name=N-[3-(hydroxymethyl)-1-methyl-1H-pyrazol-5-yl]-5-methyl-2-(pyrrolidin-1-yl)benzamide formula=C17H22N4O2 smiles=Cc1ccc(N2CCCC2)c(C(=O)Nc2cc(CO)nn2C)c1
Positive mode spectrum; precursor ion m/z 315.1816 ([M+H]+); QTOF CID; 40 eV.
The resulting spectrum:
188.1073   82 (C12H14NO+), 170.0971   100 (C12H12N+)
168.0816   5 (C12H10N+), 155.0734   40 (C11H9N+)
154.0657   13 (C11H8N+), 153.0703   5
143.0854   8 (C11H11+), 128.0627   6 (C10H8+)
